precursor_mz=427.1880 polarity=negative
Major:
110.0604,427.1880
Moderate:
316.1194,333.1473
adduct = [M-H]-
formula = C24H24N6O2
fragments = 333.1473 C18H17N6O-, 316.1194 C18H14N5O-
smiles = Cc1ccc(CNC(=O)CCc2nnc3c4cc(-c5ccc(C)c(C)c5)nn4ccn23)o1
instrument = Orbitrap ID-X
collision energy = NCE 20
